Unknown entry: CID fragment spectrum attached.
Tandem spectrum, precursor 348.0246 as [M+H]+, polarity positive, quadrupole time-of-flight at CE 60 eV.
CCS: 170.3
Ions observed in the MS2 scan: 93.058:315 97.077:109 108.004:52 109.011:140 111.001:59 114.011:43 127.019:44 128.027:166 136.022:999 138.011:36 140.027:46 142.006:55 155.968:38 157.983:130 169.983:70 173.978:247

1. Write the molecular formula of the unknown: C12H14ClN3O3S2
2. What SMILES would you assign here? CCn1cc(S(=O)(=O)Nc2cccc(Cl)c2S(C)=O)cn1
